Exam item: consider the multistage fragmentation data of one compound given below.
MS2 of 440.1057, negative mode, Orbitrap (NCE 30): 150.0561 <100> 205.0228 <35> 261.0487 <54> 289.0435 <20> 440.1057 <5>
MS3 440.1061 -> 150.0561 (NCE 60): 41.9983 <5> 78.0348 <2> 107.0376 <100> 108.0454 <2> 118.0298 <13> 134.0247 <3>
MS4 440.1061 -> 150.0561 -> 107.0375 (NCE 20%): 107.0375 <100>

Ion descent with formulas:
C19H17F3N3O6- -(C11H9F3N2O4)-> C8H8NO2- -(C2H3O)-> C6H5NO-
1. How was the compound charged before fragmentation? [M-H]-
2. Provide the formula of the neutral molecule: C19H18F3N3O6
3. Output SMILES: CC(=O)Nc1ccc(OCC(C)(O)C(=O)Nc2ccc([N+](=O)[O-])c(C(F)(F)F)c2)cc1
4. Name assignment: Andarine
